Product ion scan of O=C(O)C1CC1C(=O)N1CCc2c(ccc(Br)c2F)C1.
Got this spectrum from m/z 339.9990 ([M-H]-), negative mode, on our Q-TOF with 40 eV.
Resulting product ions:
> 30 %:
78.9200 [Br-]
5–30 %:
128.0506 [C9H6N-], 196.0769 [C13H10NO-]
